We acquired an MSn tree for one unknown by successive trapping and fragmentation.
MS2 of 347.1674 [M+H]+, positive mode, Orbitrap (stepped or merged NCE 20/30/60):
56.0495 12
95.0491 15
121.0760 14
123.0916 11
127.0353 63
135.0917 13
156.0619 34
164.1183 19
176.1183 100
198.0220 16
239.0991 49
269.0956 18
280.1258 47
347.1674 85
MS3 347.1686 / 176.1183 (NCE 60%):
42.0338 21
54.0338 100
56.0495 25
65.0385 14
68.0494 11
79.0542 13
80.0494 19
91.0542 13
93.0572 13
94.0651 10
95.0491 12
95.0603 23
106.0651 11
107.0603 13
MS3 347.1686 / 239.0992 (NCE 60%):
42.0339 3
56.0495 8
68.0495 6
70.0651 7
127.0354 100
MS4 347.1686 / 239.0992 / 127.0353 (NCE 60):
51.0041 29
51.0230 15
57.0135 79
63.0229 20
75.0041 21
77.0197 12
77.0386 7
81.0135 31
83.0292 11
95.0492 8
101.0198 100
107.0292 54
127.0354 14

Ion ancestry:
C18H21F2N4O+, minus C8H7F2NO gives C10H14N3+
C18H21F2N4O+, minus C6H8N2 gives C12H13F2N2O+, minus C5H8N2O gives C7H5F2+
Neutral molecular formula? C18H20F2N4O. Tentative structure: O=C(CN1CCn2nc(C3CC3)cc2C1)NCc1cc(F)cc(F)c1.
